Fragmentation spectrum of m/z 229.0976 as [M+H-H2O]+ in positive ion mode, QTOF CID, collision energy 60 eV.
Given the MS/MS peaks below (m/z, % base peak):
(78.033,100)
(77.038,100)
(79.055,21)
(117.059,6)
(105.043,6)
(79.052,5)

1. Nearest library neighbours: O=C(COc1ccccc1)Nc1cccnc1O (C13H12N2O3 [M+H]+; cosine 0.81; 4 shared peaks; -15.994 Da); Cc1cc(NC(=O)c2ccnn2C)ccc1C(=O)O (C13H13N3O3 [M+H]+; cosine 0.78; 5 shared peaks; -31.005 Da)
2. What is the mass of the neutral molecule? 246.1004
3. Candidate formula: C13H14N2O3
4. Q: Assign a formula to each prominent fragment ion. 79.055 C6H7+; 78.033 C5H4N+; 77.038 C6H5+
5. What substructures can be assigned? carboxylic acid; amide; pyridine
6. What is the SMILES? O=C(NC1CC(C(=O)O)C2CC12)c1ccccn1
